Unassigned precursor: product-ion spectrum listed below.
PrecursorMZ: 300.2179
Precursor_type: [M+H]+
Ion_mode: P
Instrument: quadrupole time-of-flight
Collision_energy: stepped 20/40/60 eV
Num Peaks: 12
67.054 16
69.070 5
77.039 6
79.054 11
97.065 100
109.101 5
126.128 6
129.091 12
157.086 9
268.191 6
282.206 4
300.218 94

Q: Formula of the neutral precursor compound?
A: C16H29NO4
Q: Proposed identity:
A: N-{[(1S,3R)-3-(hydroxymethyl)cyclohexyl]methyl}-4-(methoxymethyl)oxane-4-carboxamide
Q: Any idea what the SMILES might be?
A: COCC1(C(=O)NCC2CCCC(CO)C2)CCOCC1
